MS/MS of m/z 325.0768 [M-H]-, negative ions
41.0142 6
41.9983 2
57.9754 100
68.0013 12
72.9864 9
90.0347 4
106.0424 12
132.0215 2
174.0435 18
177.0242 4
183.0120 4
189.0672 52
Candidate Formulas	C9H19F4N2O2PS (-0.1 ppm), C11H17F2N2O5P (-0.7 ppm), C16H14N4O2S (+1.0 ppm), C13H15FN4O3S (-2.5 ppm); 39 CHNOPSFCl formulas within 5 ppm
Formula	C16H14N4O2S
Fragments	177.0242 C7H5N4S-, 106.0424 C7H6O-
Groups	amide, methoxy, benzene ring, pyridine
Smiles	COc1ccc(CC(=O)Nc2nnc(-c3cccnc3)s2)cc1
Name	EiM08-38386
Instrument	Orbitrap ID-X
Collision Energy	60% (normalized)
